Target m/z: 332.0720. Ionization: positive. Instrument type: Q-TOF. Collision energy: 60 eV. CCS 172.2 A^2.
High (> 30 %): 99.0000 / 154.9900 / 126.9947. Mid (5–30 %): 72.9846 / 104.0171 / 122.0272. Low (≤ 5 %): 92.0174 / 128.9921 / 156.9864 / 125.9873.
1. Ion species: [M+H]+
2. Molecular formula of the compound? C14H18ClNO4S
3. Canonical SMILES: CC1(C)CCN(C(=O)c2cc(Cl)ccc2O)CCS1(=O)=O
